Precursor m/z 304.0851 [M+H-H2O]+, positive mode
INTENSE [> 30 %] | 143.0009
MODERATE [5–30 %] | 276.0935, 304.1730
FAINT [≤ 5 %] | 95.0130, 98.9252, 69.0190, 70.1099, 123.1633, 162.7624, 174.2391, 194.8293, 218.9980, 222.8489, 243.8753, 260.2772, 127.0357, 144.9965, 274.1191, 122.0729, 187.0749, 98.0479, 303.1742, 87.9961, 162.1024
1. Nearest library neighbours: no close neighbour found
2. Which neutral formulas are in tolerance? C15H16ClN3O3 (+1.1 ppm), C11H17FN3O5P (-1.9 ppm), C13H12FN5O4 (+3.3 ppm), C12H23Cl2F2NS (-3.9 ppm), C11H22Cl2FNO4 (-8.1 ppm); 66 CHNOPSFCl formulas within 10 ppm
3. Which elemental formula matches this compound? C15H16ClN3O3
4. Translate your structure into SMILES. Cn1ncc(Cl)c1C(=O)NCC(C)(C(=O)O)c1ccccc1
5. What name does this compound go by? 3-[(4-chloro-1-methyl-1H-pyrazol-5-yl)formamido]-2-methyl-2-phenylpropanoic acid
6. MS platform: Bruker timsTOF Pro 2
7. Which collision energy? stepped 20/40/60 eV
8. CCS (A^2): 167.9
